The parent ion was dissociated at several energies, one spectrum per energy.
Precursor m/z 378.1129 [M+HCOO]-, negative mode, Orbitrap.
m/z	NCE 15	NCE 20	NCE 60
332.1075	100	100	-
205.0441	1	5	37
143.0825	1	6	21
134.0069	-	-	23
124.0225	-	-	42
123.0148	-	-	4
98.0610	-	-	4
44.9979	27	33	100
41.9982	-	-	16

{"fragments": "332.1075 C16H18N3O3S-; 205.0441 C10H9N2OS-; 143.0825 C6H11N2O2-; 134.0069 C7H4NS-; 41.9982 CNO-", "formula": "C16H19N3O3S", "smiles": "NC(=O)C1(O)CCN(C(=O)CCc2nc3ccccc3s2)CC1", "name": "1-[3-(1,3-benzothiazol-2-yl)propanoyl]-4-hydroxypiperidine-4-carboxamide"}
